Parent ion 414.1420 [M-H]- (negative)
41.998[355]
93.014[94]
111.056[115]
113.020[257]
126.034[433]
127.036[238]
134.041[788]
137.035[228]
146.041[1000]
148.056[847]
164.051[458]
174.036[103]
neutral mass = 415.1508
formula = C22H20F3N3O2
diagnostic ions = 41.998 = cyanate
smiles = O=C(Cc1c[nH]c2ccc(F)cc12)NC1CCCN(Cc2ccc(F)cc2F)C1=O
instrument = Orbitrap ID-X
collision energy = NCE 60%
